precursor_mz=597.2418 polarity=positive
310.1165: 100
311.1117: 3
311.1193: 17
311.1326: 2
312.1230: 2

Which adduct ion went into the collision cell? [2M+Na]+. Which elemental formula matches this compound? C15H17N3O3. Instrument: Bruker timsTOF Pro 2. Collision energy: 20 eV. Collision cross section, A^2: 241.9.
